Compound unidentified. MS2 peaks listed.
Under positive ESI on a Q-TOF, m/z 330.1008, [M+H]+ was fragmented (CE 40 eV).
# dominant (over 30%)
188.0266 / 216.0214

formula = C17H16ClN3O2
groups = amide, benzene ring, pyridine, pyrrolidine, aryl chloride
name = 1-[2-chloro-5-(pyridin-2-yl)benzoyl]pyrrolidine-2-carboxamide
smiles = NC(=O)C1CCCN1C(=O)c1cc(-c2ccccn2)ccc1Cl
